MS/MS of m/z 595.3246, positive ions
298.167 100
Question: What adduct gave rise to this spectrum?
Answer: [2M+H]+
Question: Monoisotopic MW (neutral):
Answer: 297.1590
Question: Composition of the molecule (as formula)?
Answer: C16H19N5O
Question: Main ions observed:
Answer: 298.167 C16H20N5O+
Question: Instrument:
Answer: Bruker timsTOF Pro 2
Question: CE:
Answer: 20 eV
Question: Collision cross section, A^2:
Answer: 244.5
